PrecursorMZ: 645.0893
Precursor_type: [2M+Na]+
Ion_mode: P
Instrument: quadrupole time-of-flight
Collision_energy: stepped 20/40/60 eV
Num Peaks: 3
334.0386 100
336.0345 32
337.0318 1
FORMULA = C13H14ClN3O2S
